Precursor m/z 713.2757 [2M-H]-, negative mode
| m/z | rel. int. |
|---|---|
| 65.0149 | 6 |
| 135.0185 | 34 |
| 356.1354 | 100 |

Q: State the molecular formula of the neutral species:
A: C15H18F3N5O2
Q: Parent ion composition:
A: C30H35F6N10O4-
Q: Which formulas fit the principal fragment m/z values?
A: 65.0149 C3HN2-
Q: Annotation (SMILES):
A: Cn1nccc1C1OCCCC1CNC(=O)c1cc(C(F)(F)F)n[nH]1
Q: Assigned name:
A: N-{[(2R,3S)-2-(1-methyl-1H-pyrazol-5-yl)oxan-3-yl]methyl}-3-(trifluoromethyl)-1H-pyrazole-5-carboxamide
Q: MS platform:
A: Bruker timsTOF Pro 2
Q: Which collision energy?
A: 60 eV
Q: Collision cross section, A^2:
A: 253.2
